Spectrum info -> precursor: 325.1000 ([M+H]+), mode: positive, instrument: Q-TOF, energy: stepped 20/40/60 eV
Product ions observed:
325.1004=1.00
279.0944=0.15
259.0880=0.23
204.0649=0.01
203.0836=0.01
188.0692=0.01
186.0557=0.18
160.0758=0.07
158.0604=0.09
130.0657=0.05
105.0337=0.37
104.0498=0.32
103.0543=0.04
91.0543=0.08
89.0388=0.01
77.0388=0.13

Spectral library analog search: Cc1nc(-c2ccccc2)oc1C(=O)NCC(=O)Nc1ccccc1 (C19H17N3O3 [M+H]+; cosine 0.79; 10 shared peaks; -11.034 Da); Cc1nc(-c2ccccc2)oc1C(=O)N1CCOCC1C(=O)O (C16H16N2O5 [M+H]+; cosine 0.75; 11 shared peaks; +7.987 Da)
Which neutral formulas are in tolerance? C15H14F2N2O4 (+1.7 ppm), C18H13FN2O3 (+5.3 ppm), C8H11F3N8O3 (+6.5 ppm), C11H20ClF3O5 (-7.4 ppm); 74 CHNOPSFCl formulas within 10 ppm
What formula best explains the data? C15H14F2N2O4
Which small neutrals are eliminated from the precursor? CH2O2 (formic acid (or H2O + CO)) to 279.0944
Notable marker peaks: 77.0388 = phenyl
Write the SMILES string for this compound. Cc1nc(-c2ccccc2)oc1C(=O)NC(CC(F)F)C(=O)O
